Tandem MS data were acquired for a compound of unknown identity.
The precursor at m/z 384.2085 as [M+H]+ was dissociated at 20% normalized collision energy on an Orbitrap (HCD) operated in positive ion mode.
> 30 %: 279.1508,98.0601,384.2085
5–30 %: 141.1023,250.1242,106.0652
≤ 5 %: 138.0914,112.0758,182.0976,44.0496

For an [M+H]+ ion, the uncharged species has mass 384.2085 - 1.0073 = 383.2012 Da.
Elemental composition C22H26FN3O2 (+0.8 ppm, RDBE 11), picked from 28 formulas within 5 ppm.
Candidate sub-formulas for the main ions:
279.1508 C15H20FN2O2+, loss of C7H7N
250.1242 C14H17FNO2+, loss of C8H10N2
141.1023 C7H13N2O+, loss of C15H14FNO
138.0914 C8H12NO+, loss of C14H15FN2O
106.0652 C7H8N+, loss of C15H19FN2O2
98.0601 C5H8NO+, loss of C17H19FN2O
This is Spiramide (C22H26FN3O2): c1ccccc1N1CNC(=O)C12CCN(CCCOc1ccc(F)cc1)CC2
Natural-product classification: Alkaloids; Tryptophan alkaloids
